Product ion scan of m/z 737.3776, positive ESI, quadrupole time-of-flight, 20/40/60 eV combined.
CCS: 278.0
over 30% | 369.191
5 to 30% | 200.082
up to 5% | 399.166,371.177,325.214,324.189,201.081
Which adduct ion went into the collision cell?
[2M+H]+
Molecular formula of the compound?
C20H24N4O3
Identify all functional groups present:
carboxylic acid; amide; benzene ring; pyrrolidine
Name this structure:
1-[4-(3,5-dimethyl-1H-1,2,4-triazol-1-yl)benzoyl]-octahydro-1H-indole-2-carboxylic acid
Assigned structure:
Cc1nc(C)n(-c2ccc(C(=O)N3C(C(=O)O)CC4CCCCC43)cc2)n1
